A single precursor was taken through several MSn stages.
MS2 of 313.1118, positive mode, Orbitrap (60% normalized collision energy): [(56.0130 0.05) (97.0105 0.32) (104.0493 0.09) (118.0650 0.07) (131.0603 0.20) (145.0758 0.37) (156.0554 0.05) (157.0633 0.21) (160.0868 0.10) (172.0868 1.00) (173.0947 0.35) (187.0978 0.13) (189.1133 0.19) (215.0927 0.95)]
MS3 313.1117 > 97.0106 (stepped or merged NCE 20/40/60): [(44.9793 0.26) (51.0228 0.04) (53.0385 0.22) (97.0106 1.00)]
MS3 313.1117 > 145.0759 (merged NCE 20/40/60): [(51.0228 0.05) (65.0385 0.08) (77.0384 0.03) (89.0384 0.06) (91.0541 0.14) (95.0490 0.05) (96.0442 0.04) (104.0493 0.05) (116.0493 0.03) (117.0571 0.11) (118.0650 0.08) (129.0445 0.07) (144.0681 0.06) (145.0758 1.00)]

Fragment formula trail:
C16H17N4OS+ -(C11H12N4O)-> C5H5S+
Note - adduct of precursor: [M+H]+. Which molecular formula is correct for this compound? C16H16N4OS. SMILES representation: Cn1cc(-c2cncc(CNC(=O)Cc3ccsc3)c2)cn1.
